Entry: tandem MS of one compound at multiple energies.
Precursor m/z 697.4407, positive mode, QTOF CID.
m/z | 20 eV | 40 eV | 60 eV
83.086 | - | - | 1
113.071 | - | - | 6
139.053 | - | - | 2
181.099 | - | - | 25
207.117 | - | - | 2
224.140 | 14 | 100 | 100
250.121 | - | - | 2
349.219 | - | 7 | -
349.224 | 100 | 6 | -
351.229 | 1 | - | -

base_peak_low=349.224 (C18H29N4O3+); base_peak_high=224.140 (C11H18N3O2+)
- Adduct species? [2M+H]+
- Formula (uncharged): C18H28N4O3
- 2D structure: n1oc(C(C)C)cc1C(=O)N1CCN(C(=O)NC2CCCCC2)CC1
